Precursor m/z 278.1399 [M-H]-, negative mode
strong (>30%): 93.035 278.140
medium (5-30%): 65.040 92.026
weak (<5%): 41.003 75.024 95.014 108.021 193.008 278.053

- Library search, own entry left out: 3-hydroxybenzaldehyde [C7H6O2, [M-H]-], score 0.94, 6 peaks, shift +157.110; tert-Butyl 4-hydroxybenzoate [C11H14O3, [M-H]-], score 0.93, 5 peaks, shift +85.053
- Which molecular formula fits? C15H21NO4
- Can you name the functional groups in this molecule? carboxylic acid, tertiary amine, benzene ring, morpholine
- Output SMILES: O1CCN(CCOc2cccc(C(=O)O)c2)C(CC)C1
- Which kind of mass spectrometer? Orbitrap ID-X, MSn scans merged into one pseudo-MS2
- Collision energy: NCE 20/30/40/60 merged
